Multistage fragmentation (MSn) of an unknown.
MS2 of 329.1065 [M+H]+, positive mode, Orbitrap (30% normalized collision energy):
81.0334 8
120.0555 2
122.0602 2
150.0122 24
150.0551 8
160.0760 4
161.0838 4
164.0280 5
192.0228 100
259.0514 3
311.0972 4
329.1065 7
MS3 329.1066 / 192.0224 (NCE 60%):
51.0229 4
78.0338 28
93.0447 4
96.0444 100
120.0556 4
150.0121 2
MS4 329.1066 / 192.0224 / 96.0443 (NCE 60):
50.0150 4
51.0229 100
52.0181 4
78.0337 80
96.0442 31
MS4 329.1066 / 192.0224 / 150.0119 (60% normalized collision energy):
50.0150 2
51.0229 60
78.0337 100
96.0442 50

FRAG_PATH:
C16H17N4O2S+, minus C8H11NO gives C8H6N3OS+, minus C2H2O gives C6H4N3S+
- Molecular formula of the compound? C16H16N4O2S
- Resolved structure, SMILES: C(C)Oc1ccc(NC(=O)CSc2nnc3ccccn23)cc1
- Which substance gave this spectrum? N-(4-ethoxyphenyl)-2-([1,2,4]triazolo[4,3-a]pyridin-3-ylsulfanyl)acetamide
